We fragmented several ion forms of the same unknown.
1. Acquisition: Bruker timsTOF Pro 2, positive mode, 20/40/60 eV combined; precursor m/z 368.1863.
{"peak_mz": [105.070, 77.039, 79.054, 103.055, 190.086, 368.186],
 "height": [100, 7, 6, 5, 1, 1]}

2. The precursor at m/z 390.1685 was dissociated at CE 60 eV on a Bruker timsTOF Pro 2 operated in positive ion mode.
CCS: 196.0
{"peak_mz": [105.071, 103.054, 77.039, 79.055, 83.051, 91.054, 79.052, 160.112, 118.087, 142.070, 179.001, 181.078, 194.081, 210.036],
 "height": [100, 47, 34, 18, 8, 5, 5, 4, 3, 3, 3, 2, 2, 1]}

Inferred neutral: 367.1790 from 368.1863 as [M+H]+; 367.1793 from 390.1685 as [M+Na]+
Q: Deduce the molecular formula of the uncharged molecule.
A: C22H25NO4
Q: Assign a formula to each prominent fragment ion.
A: from the [M+H]+ precursor, 105.070 C8H9+, 103.055 C8H7+, 79.054 C6H7+, 77.039 C6H5+
Q: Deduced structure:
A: Cc1ccccc1COC(C)C(=O)N1CC(C(=O)O)C(c2ccccc2)C1
